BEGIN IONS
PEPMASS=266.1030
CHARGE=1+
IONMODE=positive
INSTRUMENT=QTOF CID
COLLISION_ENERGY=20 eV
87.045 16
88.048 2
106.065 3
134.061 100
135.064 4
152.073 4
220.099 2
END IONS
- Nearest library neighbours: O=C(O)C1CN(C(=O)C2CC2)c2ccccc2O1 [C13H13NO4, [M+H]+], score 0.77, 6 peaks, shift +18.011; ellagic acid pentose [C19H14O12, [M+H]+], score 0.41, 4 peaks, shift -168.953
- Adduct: [M+H]+
- What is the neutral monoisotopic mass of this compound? 265.0950
- Provide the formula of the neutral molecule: C13H15NO5
- Can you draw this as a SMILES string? O=C(O)Cc1ccccc1NC(=O)C1COCCO1
